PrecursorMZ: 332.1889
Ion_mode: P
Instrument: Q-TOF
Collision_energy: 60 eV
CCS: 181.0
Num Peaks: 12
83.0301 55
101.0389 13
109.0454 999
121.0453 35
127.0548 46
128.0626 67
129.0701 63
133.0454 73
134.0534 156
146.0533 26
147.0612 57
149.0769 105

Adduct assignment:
[M+H]+
Any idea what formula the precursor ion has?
C17H23FN5O+
Based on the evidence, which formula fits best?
C17H22FN5O
Which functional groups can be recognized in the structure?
amide, benzene ring, aryl fluoride
Structure, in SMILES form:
CC(C)c1nnnn1CC(=O)N(C)C(c1ccc(F)cc1)C1CC1
